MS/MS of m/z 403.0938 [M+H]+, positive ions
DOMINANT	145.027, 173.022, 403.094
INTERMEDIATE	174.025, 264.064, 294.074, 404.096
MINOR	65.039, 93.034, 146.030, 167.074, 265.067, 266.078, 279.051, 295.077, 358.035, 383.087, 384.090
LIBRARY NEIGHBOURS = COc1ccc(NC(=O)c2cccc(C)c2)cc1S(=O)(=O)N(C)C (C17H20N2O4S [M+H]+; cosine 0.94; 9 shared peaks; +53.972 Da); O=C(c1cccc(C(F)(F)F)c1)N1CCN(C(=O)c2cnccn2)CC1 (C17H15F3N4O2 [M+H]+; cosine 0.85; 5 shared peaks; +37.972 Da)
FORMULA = C17H17F3N2O4S
SMILES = COc1ccc(NC(=O)c2ccc(C(F)(F)F)cc2)cc1S(=O)(=O)N(C)C
INSTRUMENT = Bruker timsTOF Pro 2
COLLISION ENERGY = 20/40/60 eV combined
CCS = 195.2
